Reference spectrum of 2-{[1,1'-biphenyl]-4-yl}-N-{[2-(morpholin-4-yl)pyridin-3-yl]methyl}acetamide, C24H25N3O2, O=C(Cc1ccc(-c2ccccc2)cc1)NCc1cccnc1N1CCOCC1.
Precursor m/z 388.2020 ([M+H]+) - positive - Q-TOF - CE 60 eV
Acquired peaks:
• 177.1029;17 "C10H13N2O+"
• 167.0863;24 "C13H11+"
• 165.1028;15 "C9H13N2O+"
• 159.0924;7 "C10H11N2+"
• 149.1082;16 "C9H13N2+"
• 149.0717;36 "C8H9N2O+"
• 147.0924;12 "C9H11N2+"
• 133.0769;36 "C8H9N2+"
• 121.0769;100 "C7H9N2+"
• 119.0612;9 "C7H7N2+"
• 94.0659;6 "C6H8N+"
• 92.0502;60 "C6H6N+"
• 85.0528;9 "C4H7NO+"
CCS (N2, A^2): 198.9
